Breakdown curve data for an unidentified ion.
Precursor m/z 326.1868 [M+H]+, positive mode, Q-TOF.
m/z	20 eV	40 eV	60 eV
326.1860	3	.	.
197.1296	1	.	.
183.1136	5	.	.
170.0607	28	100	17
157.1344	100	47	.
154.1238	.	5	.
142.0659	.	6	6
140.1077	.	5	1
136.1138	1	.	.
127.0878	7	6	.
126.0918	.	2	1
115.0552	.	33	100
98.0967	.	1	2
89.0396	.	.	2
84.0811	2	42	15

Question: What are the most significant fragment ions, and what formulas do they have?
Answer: 170.0607 C11H8NO+; 157.1344 C8H17N2O+; 84.0811 C5H10N+
Question: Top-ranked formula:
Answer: C19H23N3O2
Question: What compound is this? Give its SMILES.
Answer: C1CC(NC(=O)CC)CCN1C(=O)c1ccc(-c2ccccc2)[nH]1
